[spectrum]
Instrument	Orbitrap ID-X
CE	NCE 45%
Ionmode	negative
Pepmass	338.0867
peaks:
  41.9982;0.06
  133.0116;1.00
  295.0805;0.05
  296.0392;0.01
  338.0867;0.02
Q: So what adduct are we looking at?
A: [M-H]-
Q: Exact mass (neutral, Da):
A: 339.0929
Q: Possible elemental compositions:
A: C19H17NO3S (+3.1 ppm), C11H22ClN5OS2 (-4.3 ppm), C7H17F4N7S2 (+4.9 ppm); 36 CHNOPSFCl formulas within 5 ppm
Q: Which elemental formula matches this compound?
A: C19H17NO3S
Q: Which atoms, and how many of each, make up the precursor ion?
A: C19H16NO3S-
Q: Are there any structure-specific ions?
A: 41.9982 = cyanate
Q: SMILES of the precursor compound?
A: CCCOC(=O)c1ccc(NC(=O)c2csc3ccccc23)cc1
